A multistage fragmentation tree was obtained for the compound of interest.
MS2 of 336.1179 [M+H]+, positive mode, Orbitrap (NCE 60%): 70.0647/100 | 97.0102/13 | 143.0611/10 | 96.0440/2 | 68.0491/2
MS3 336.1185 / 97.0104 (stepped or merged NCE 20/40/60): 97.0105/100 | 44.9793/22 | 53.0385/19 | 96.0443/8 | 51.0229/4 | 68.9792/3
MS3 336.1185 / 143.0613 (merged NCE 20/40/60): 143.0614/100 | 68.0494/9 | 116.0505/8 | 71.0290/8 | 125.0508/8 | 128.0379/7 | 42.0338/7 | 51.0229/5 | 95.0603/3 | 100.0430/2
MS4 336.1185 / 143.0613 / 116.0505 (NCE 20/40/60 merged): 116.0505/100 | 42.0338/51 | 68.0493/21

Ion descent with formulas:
C16H19FN3O2S+, minus C11H14FN3O2 gives C5H5S+
C16H19FN3O2S+, minus C10H11NOS gives C6H8FN2O+, minus CHN gives C5H7FNO+
FORMULA: C16H18FN3O2S
SMILES: CCc1ncnc(OC2CCN(C(=O)Cc3ccsc3)C2)c1F
